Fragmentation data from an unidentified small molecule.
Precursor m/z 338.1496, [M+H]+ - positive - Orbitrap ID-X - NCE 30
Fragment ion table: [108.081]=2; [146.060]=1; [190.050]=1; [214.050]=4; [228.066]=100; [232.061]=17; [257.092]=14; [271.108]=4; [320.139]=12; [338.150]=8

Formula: C19H19N3O3
Smiles: c1ccc(-n2cc(C(=O)NCCn3cccc3)c(OC)cc2=O)cc1
